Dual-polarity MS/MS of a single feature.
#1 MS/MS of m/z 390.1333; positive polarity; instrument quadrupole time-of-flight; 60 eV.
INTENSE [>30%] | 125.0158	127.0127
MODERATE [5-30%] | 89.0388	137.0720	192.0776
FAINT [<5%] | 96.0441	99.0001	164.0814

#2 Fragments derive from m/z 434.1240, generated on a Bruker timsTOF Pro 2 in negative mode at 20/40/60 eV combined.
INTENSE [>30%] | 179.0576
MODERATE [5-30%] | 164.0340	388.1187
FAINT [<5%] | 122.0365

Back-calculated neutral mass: 389.1260 from 390.1333 as [M+H]+; 389.1258 from 434.1240 as [M+HCOO]-.
FORMULA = C18H20ClN5O3
FRAGMENTS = from the [M+HCOO]- precursor, 388.1187 C18H19ClN5O3-; 179.0576 C7H7N4O2-
SMILES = Cn1c(=O)c2c(ncn2CCCC(=O)NCc2cccc(Cl)c2)n(C)c1=O
